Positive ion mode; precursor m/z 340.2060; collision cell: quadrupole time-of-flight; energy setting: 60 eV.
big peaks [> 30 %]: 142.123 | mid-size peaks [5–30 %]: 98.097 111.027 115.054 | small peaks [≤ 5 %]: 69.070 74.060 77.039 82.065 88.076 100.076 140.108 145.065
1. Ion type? [M+H]+
2. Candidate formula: C17H29N3O2S
3. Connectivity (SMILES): CC(NC(=O)CN(C)CC1CCN(CCO)CC1)c1cccs1
4. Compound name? 2-({[1-(2-hydroxyethyl)piperidin-4-yl]methyl}(methyl)amino)-N-[1-(thiophen-2-yl)ethyl]acetamide
